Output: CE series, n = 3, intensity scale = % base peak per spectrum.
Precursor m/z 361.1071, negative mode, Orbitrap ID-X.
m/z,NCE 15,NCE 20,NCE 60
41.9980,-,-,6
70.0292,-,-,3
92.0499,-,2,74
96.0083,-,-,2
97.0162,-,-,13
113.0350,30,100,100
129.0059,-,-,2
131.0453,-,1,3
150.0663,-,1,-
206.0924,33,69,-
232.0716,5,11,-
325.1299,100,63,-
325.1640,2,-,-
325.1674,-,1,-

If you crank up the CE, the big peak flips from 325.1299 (C17H17N4O3-) to 113.0350 (C4H5N2O2-).
1. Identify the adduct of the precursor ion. [M+Cl]-
2. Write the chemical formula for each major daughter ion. 325.1299 C17H17N4O3-; 232.0716 C11H10N3O3-; 113.0350 C4H5N2O2-; 92.0499 C6H6N-
3. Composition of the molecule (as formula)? C17H18N4O3
4. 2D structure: N(NC(=O)CCC(=O)Nc1ccccc1)C(=O)Nc1ccccc1
5. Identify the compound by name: 2-(4-anilino-4-oxobutanoyl)-N-phenylhydrazinecarboxamide
